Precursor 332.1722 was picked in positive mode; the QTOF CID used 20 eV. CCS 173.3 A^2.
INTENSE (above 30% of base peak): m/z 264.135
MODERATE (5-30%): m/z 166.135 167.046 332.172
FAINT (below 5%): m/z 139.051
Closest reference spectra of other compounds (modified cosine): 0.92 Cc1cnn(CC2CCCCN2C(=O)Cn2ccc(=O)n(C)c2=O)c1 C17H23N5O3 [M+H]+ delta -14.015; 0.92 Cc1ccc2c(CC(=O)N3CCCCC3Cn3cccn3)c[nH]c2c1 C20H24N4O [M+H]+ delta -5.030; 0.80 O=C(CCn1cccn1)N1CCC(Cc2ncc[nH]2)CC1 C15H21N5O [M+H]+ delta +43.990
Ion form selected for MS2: [M+H]+
Monoisotopic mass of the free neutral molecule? 331.1644
What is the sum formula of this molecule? C16H21N5O3
Formula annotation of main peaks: 264.135 C13H18N3O3+; 167.046 C7H7N2O3+; 166.135 C9H16N3+
What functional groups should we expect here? amide; piperidine; pyrazole; pyrimidine
Tentative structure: Cn1c(=O)ccn(CC(=O)N2CCCCC2Cn2cccn2)c1=O
